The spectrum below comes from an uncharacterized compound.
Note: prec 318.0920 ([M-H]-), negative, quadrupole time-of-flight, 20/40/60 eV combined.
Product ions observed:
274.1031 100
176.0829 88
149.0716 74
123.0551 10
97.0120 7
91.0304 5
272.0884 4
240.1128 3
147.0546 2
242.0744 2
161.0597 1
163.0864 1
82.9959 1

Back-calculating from [M-H]-, 318.0920 + 1.0073 yields a neutral mass of 319.0993 Da.
A 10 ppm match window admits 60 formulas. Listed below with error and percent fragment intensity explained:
C15H17N3O3S +0.7 ppm, 100%
C12H18FN3O4S -2.9 ppm, 100%
C10H12F3N7O2 -3.7 ppm, 97%
C9H18N7O2PS +3.9 ppm, 99%
C11H16F2N5O2P -5.3 ppm, 98%
Equal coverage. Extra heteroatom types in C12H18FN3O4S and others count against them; C15H17N3O3S stands (+0.7 ppm, RDBE 9).
The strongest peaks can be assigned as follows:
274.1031 C14H16N3OS-, loss of carbon dioxide (CO2)
176.0829 C9H10N3O-, loss of C6H6O2S
149.0716 C8H9N2O-, loss of C7H7NO2S
123.0551 C6H7N2O-, loss of C9H9NO2S
97.0120 C5H5S-, loss of C10H11N3O3
Suggested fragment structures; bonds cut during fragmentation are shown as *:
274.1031 *c1sccc1CN1CCc2nc(COC)ncc2C1
176.0829 *N1CCc2nc(COC)ncc2C1
123.0551 *c1cnc(COC)nc1*
97.0120 *Cc1ccsc1*
Pretty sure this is COCc1ncc2c(n1)CCN(Cc1ccsc1C(=O)O)C2 - formula checks out as C15H17N3O3S.
